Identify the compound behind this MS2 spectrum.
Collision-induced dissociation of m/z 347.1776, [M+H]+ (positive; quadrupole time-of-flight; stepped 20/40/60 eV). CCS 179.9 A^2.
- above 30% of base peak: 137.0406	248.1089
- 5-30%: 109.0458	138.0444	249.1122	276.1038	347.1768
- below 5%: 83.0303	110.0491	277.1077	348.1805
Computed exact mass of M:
346.1693
Can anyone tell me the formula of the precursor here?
C19H24FN2O3+
Losses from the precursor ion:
C4H9N (pyrrolidine) to 276.1038
Motif-indicating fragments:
109.0458 = fluorobenzyl
Top-ranked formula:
C19H23FN2O3
Inferred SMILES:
C(=O)(c1ccc(F)c(C)c1)N1C(C(=O)N2CCCC2)CC2OCCC21
